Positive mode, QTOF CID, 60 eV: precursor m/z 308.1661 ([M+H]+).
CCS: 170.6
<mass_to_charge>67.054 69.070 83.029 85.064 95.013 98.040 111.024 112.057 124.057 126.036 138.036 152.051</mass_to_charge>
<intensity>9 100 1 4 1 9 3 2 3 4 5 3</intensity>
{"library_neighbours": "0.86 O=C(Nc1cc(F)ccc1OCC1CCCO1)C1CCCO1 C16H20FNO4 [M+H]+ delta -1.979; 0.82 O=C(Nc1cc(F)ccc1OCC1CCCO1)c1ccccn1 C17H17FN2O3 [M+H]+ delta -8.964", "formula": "C17H22FNO3", "fragments": "138.036 C7H5FNO+; 126.036 C6H5FNO+; 98.040 C5H5FN+; 69.070 C5H9+; 67.054 C5H7+", "rdbe": "7", "groups": "amide, benzene ring, aryl fluoride", "smiles": "O=C(Nc1cc(F)ccc1OCC1CCCO1)C1CCCC1"}
